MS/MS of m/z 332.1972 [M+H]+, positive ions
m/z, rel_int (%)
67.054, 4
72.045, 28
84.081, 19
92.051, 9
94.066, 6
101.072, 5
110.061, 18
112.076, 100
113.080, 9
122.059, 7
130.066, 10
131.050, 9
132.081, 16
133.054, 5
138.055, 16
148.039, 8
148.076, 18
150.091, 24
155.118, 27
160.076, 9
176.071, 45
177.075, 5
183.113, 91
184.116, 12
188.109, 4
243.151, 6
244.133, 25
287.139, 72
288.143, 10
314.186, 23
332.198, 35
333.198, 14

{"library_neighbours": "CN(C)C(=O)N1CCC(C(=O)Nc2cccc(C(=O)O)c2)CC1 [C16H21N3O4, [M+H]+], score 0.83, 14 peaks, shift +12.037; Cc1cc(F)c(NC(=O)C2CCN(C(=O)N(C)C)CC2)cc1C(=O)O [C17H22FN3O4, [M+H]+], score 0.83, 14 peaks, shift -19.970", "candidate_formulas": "C18H25N3O3 (+1.0 ppm), C13H28F3N3OS (-1.8 ppm), C14H21N9O (+9.1 ppm); 24 CHNOPSFCl formulas within 10 ppm", "formula": "C18H25N3O3", "precursor_ion": "C18H26N3O3+", "groups": "amide, phenol, urea, benzene ring, piperidine", "smiles": "CN(C)C(=O)N1CCC(C(=O)N2CCCc3cccc(O)c32)CC1", "name": "4-(8-hydroxy-1,2,3,4-tetrahydroquinoline-1-carbonyl)-N,N-dimethylpiperidine-1-carboxamide", "instrument": "Bruker timsTOF Pro 2", "collision_energy": "stepped 20/40/60 eV", "ccs": "177.7"}
